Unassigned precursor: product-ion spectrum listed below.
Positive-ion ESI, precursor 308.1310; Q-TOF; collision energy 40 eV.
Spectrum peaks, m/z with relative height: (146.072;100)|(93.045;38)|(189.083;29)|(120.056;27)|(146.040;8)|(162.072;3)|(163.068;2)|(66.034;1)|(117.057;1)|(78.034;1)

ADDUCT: [M+H]+
PRECURSOR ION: C17H15FN5+
FORMULA: C17H14FN5
RDBE: 13
GROUPS: aniline nitrogen; benzene ring; pyridine; aryl fluoride
SMILES: n12ccccc1nnc2C(C)Nc1ccc2ccc(F)cc2n1
